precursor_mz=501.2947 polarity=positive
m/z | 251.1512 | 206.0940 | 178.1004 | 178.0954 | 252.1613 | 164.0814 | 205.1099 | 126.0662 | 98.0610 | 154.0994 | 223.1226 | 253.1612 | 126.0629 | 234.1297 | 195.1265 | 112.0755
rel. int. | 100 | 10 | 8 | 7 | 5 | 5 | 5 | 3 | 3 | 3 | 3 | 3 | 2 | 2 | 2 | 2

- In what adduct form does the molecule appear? [2M+H]+
- Determine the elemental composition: C12H18N4O2
- What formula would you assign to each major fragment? 251.1512 C12H19N4O2+; 206.0940 C10H12N3O2+; 205.1099 C10H13N4O+; 164.0814 C8H10N3O+; 126.0662 C5H8N3O+
- Which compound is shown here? 5-[(6-ethoxypyrazin-2-yl)amino]-1-methylpiperidin-2-one
- Predicted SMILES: CCOc1cncc(NC2CCC(=O)N(C)C2)n1
- Instrument: Bruker timsTOF Pro 2
- CE: 20/40/60 eV combined
- Collision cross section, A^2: 208.4
